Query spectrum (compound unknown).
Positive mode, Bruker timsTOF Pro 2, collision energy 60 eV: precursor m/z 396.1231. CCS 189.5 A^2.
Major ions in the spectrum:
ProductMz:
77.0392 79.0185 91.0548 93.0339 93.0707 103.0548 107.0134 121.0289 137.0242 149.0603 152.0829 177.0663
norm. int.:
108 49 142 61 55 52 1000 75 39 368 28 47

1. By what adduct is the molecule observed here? [M+H]+
2. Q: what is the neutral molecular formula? C17H21N3O6S
3. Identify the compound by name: 4-(3,4-dihydro-2H-1,5-benzodioxepine-7-sulfonyl)-2-(5-ethyl-1,3,4-oxadiazol-2-yl)morpholine
4. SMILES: CCc1nnc(C2CN(S(=O)(=O)c3ccc4c(c3)OCCCO4)CCO2)o1
